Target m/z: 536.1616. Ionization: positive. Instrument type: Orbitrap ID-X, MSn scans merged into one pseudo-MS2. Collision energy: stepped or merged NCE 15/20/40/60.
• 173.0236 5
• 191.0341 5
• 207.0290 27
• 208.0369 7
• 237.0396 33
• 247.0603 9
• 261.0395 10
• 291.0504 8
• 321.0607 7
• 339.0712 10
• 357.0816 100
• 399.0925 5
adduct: [M+NH4]+
candidate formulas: C18H22Cl2F2N10O2 (+1.0 ppm), C21H26O15 (+1.2 ppm), C17H26Cl2F6N4O3 (-1.6 ppm), C24H32Cl2O6S (-3.6 ppm), C16H20F2N10O6S (+4.2 ppm); 281 CHNOPSFCl formulas within 5 ppm
formula: C21H26O15
class: Coumarins and derivatives / Coumarin glycosides
smiles: O=c1ccc2c(O)c(C3OC(CO)C(O)C(O)C3O)c(O)c(OC3OC(CO)C(O)C(O)C3O)c2o1
